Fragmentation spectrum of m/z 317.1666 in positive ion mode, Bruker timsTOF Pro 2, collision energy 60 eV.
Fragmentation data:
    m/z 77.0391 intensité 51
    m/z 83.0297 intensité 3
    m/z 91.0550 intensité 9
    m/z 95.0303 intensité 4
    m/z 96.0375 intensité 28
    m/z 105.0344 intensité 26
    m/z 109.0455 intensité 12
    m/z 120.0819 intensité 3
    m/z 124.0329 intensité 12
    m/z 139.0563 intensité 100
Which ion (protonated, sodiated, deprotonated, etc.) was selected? [M+H]+. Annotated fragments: 139.0563 C8H8FO+; 96.0375 C6H5F+; 77.0391 C6H5+. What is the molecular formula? C18H21FN2O2. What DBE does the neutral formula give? 9. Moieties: amide, methoxy, aniline nitrogen, benzene ring, aryl fluoride. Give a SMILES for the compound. COc1ccc(CN(C)C(=O)c2cccc(N(C)C)c2)cc1F.
